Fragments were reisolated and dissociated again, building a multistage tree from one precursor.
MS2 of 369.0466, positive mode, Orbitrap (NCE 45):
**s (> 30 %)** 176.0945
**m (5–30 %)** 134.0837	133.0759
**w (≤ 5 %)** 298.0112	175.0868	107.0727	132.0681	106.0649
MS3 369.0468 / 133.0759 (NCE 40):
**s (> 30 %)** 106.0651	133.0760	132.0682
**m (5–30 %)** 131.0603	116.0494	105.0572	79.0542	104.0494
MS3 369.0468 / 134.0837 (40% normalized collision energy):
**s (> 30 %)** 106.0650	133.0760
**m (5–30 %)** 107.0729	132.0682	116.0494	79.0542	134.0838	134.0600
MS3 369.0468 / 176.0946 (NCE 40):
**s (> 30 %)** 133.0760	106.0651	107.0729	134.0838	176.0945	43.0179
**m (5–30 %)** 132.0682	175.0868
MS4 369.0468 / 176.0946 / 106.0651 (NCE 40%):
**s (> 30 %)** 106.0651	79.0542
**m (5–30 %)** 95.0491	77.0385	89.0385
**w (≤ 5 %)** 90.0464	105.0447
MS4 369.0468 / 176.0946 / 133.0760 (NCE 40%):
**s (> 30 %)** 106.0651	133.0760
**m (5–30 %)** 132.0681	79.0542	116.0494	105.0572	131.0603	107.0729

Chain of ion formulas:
C16H15ClFN2O3S+, minus C8H6ClFO3S gives C8H9N2+
C16H15ClFN2O3S+, minus C8H5ClFO3S gives C8H10N2+
C16H15ClFN2O3S+, minus C6H3ClFO2S gives C10H12N2O+, minus C3H4NO gives C7H8N+
C16H15ClFN2O3S+, minus C6H3ClFO2S gives C10H12N2O+, minus C2H3O gives C8H9N2+
Fragmented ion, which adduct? [M+H]+. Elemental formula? C16H14ClFN2O3S. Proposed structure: CC(=O)N1Cc2ccc(NS(=O)(=O)c3cc(F)cc(Cl)c3)cc2C1.
